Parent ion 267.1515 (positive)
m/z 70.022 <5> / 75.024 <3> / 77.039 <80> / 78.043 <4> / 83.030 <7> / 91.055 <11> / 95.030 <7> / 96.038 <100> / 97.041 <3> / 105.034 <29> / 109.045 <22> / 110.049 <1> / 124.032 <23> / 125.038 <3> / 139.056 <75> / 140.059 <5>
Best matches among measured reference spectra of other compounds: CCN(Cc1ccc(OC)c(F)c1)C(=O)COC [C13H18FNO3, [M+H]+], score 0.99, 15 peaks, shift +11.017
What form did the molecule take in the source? [M+H]+
Which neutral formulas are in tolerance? C11H20F2N2O3 (+0.1 ppm), C12H24FO3P (-1.8 ppm), C13H24ClFO2 (-2.5 ppm), C14H19FN2O2 (+4.4 ppm); 12 CHNOPSFCl formulas within 10 ppm
From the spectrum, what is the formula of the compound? C14H19FN2O2
Major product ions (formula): 139.056 C8H8FO+, 124.032 C7H5FO+, 109.045 C7H6F+, 105.034 C7H5O+, 96.038 C6H5F+
SMILES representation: COc1ccc(CNC2CCCCNC2=O)cc1F
Which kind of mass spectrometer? Bruker timsTOF Pro 2
Energy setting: 60 eV
